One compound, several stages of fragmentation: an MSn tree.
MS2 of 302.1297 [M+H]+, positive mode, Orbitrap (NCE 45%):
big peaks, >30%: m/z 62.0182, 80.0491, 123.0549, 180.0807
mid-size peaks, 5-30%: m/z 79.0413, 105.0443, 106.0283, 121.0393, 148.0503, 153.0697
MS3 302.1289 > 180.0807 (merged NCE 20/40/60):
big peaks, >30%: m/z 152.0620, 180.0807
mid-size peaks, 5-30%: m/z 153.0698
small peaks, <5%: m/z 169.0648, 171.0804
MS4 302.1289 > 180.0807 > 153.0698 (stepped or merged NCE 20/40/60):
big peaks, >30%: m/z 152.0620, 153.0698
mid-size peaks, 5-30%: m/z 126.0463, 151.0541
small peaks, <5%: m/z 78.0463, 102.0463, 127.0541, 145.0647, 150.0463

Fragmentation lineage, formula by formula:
C19H16N3O+ -(C6H6N2O)-> C13H10N+ -(CHN)-> C12H9+
1. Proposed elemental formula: C19H15N3O
2. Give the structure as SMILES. c1ccc(C(=O)NN=Cc2ccc3c4c(cccc24)CC3)cn1
